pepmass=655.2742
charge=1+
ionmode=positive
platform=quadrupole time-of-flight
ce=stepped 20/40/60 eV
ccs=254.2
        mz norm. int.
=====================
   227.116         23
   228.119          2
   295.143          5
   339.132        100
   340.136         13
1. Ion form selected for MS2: [2M+Na]+
2. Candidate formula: C17H20N2O4
3. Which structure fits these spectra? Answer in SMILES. O=C1CCCN1Cc1ccccc1CNC(=O)C1(C(=O)O)CC1
